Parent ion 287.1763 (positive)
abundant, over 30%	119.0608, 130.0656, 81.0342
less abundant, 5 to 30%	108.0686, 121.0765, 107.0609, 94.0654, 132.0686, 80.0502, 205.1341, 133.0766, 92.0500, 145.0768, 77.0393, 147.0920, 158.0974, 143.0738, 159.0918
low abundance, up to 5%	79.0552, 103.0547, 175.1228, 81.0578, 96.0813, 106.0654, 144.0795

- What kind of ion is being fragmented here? [M+H]+
- Mass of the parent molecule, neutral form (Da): 286.1681
- Provide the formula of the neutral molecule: C17H22N2O2
- Annotated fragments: 130.0656 C9H8N+, 121.0765 C7H9N2+, 119.0608 C7H7N2+, 108.0686 C6H8N2+, 81.0342 C5H5O+
- Identify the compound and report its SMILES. OCC1CCN(c2ccccc2NCc2ccco2)CC1
- What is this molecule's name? [1-(2-{[(furan-2-yl)methyl]amino}phenyl)piperidin-4-yl]methanol
- MS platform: Bruker timsTOF Pro 2
- Which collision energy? 60 eV
- Collision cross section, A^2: 162.3
